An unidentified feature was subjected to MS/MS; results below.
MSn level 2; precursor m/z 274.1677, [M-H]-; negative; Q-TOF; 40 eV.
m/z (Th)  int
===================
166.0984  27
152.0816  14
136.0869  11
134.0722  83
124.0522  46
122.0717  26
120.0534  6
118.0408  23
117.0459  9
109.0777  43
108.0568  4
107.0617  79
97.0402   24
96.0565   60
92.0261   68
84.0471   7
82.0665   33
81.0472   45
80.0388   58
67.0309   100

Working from [M-H]-: M = 274.1677 + 1.0073 = 275.1750 Da.
My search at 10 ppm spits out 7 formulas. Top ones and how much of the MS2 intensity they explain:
C14H21N5O +1.3 ppm, 99%
C11H22FN5O2 -2.8 ppm, 76%
C12H26N3O2P -4.7 ppm, 75%
C13H26ClN3O -5.3 ppm, 48%
Fragments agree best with C14H21N5O, which has 7 rings plus double bonds and a +1.3 ppm error.
Fragment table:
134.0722 C7H8N3-, loss of C7H12N2O
109.0777 C6H9N2-, loss of C8H11N3O
107.0617 C6H7N2-, loss of C8H13N3O
96.0565 C4H6N3-, loss of C10H14N2O
81.0472 C4H5N2-, loss of C10H15N3O
80.0388 C4H4N2-, loss of C10H16N3O
67.0309 C3H3N2-, loss of C11H17N3O
It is (2S,3S)-N-[(1H-imidazol-2-yl)methyl]-2-[1-(propan-2-yl)-1H-pyrazol-5-yl]oxolan-3-amine, C14H21N5O; SMILES string CC(C)n1nccc1C1OCCC1NCc1ncc[nH]1.
